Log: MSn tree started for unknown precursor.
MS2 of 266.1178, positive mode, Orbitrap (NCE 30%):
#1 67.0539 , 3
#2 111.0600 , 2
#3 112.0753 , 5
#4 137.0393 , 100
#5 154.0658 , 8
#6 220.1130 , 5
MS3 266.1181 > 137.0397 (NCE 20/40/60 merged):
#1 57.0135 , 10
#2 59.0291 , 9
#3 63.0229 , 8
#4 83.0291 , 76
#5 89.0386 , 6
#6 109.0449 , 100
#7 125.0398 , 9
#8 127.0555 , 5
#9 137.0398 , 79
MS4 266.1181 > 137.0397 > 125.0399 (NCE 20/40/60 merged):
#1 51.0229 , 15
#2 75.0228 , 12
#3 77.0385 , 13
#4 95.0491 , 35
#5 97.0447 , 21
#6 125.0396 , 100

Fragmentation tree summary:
C14H17FNO3+ -(C6H11NO2)-> C8H6FO+ -(C)-> C7H6FO+
1. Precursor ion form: [M+H]+
2. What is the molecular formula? C14H16FNO3
3. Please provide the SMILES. Cc1ccc(F)cc1C(=O)NC1CCC(C(=O)O)C1
